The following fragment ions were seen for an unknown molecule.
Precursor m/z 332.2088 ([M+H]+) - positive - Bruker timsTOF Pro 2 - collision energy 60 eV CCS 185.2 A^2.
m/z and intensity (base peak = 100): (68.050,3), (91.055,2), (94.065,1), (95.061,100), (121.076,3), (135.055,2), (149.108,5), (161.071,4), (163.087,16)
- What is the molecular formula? C17H25N5O2
- Structure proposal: COCCN(Cc1ccnn1C)C(=O)c1nn(C)c2c1CCCC2
